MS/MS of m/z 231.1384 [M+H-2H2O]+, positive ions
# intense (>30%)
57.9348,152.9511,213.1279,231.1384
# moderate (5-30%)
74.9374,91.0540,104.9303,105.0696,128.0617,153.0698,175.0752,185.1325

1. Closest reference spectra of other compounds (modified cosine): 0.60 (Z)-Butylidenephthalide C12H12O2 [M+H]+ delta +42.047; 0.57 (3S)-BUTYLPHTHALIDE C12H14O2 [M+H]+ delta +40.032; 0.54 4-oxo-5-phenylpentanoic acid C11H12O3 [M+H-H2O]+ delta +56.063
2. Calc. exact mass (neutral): 266.1518
3. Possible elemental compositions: C15H22O4 (+1.7 ppm), C12H23FO5 (-2.6 ppm), C16H18N4 (-3.4 ppm), C10H23ClN4O2 (+4.9 ppm); 6 CHNOPSFCl formulas within 5 ppm
4. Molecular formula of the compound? C15H22O4
5. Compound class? Lipids and lipid-like molecules > Prenol lipids > Terpene lactones
6. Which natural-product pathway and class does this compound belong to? Terpenoids / Sesquiterpenoids / Guaiane sesquiterpenoids
7. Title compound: Zedoalactone c
8. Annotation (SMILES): C1C2=C(C)C(=O)OC2CC(C)(O)C2CCC(C)(O)C12
9. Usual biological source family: Zingiberaceae
10. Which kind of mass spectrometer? Orbitrap ID-X, MSn scans merged into one pseudo-MS2
11. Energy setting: NCE 20/30/40/60 merged
